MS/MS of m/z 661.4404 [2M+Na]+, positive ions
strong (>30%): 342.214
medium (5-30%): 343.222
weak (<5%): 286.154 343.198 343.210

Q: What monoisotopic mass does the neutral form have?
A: 319.2260
Q: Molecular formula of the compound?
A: C18H29N3O2
Q: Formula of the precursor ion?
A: C36H58N6NaO4+
Q: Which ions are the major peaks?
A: 286.154 C16H20N3O2+
Q: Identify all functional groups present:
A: amide; aniline nitrogen; benzene ring
Q: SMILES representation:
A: CCN(CC(=O)NC(C)(C)C)C(=O)c1cccc(NC(C)C)c1
Q: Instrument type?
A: Bruker timsTOF Pro 2
Q: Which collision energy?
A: 60 eV
Q: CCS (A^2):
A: 267.9
